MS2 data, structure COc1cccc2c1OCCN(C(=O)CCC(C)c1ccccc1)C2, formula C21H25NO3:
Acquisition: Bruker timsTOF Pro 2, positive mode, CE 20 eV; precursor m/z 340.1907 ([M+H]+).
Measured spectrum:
180.1024 (100) = C10H14NO2+ | 204.1386 (47) = C13H18NO+ | 340.1913 (27) = C21H26NO3+ | 161.0964 (16) = C11H13O+ | 143.0859 (4) = C11H11+ | 137.0601 (4) = C8H9O2+
CCS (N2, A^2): 179.9
